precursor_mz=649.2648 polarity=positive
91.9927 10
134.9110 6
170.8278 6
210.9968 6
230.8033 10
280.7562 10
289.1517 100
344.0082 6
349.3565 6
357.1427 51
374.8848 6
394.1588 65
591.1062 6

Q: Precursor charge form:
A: [2M+H]+
Q: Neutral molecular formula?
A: C16H18F2N2O3
Q: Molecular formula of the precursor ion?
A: C32H37F4N4O6+
Q: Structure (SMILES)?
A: O=C(Cc1cc(F)ccc1F)N1CCC(CN2CCOC2=O)C1
Q: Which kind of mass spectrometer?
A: Bruker timsTOF Pro 2
Q: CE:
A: 40 eV
Q: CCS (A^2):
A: 225.2
